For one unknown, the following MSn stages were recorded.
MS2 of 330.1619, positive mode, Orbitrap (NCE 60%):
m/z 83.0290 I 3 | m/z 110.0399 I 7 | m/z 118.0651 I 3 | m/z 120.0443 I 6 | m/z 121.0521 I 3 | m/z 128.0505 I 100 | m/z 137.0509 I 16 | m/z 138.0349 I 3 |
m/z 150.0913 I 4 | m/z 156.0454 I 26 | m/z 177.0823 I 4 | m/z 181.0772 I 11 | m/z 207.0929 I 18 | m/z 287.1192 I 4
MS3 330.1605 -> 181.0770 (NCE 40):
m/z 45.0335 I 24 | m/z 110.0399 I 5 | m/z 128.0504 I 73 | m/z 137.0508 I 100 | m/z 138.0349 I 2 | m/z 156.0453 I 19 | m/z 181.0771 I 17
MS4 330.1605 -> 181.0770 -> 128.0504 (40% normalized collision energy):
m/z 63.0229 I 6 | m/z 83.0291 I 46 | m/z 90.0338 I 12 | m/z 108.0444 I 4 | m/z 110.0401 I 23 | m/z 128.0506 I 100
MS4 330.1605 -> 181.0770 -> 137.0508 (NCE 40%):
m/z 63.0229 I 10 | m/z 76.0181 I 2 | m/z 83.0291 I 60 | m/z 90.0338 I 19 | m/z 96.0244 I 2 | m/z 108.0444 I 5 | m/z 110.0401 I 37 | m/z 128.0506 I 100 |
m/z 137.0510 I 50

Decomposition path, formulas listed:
C18H21FN3O2+ -(C9H11NO)-> C9H10FN2O+ -(C2H4O)-> C7H6FN2+
adduct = [M+H]+
formula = C18H20FN3O2
smiles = COc1ccccc1N1CCN(C(=O)c2ccc(F)c(C)n2)CC1
